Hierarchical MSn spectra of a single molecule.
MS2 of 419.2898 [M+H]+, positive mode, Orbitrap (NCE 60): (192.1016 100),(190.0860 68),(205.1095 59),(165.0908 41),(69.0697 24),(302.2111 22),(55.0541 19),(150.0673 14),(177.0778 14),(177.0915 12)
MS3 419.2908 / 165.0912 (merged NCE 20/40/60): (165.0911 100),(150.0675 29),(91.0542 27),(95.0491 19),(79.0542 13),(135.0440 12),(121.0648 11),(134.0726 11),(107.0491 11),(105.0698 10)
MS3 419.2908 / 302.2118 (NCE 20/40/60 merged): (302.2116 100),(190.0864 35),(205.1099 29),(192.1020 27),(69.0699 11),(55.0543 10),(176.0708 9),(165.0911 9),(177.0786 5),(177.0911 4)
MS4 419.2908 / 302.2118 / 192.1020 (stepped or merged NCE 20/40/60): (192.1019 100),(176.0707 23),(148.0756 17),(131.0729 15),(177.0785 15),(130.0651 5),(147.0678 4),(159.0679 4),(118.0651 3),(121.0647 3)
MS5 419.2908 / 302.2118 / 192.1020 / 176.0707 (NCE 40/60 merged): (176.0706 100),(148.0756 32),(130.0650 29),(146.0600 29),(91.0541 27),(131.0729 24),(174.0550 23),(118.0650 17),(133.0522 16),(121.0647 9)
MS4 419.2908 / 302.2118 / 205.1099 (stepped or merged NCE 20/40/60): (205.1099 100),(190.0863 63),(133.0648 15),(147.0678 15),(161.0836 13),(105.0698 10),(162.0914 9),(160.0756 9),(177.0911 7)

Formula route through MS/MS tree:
C24H39N2O4+, minus C14H26N2O2 gives C10H13O2+
C24H39N2O4+, minus C5H11NO2 gives C19H28NO2+, minus C8H14 gives C11H14NO2+, minus CH4 gives C10H10NO2+
C24H39N2O4+, minus C5H11NO2 gives C19H28NO2+, minus C7H13 gives C12H15NO2+
Question: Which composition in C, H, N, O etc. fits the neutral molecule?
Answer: C24H38N2O4
Question: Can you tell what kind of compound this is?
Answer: Carboxylic acids and derivatives
Question: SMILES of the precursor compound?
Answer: COc1cc2c(cc1OC)C1CC(OC(=O)C(N)C(C)C)C(CC(C)C)CN1CC2
Question: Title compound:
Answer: Valbenazine
